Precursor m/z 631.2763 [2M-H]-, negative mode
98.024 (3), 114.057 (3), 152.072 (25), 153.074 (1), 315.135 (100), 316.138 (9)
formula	C17H20N2O4
fragments	315.135 C17H19N2O4-, 152.072 C8H10NO2-, 114.057 C5H8NO2-
groups	carboxylic acid, amide, lactam, benzene ring, pyrrolidine
smiles	C1C(C(=O)O)CCN1C(=O)C1CC(=O)N(c2ccc(C)cc2)C1
instrument	Bruker timsTOF Pro 2
collision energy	20/40/60 eV combined
ccs	242.3
